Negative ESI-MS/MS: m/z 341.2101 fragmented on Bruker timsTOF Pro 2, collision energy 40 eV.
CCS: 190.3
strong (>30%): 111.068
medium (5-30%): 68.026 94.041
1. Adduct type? [M-H]-
2. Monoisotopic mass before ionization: 342.2168
3. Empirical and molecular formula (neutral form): C18H26N6O
4. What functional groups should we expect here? tertiary amine, urea, benzene ring, piperidine
5. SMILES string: CC(NC(=O)NCC1CCN(Cc2ccccc2)CC1)c1nc[nH]n1
